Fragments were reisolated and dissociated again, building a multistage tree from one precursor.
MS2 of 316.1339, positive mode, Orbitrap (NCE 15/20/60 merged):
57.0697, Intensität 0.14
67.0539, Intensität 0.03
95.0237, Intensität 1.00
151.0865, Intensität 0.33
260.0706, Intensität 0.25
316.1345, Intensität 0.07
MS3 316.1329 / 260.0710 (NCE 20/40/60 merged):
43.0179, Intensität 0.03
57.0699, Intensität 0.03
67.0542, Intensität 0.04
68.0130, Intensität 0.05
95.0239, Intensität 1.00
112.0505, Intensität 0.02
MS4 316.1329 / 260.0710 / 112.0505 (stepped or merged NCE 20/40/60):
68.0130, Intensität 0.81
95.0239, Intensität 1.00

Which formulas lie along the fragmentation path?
C13H22N3O4S+, minus C4H8 gives C9H14N3O4S+, minus C5H8O3S gives C4H6N3O+
ADDUCT: [M+H]+
FORMULA: C13H21N3O4S
SMILES: CC(C)(C)n1cc(C(=O)NS(=O)(=O)C2CCCOC2)cn1
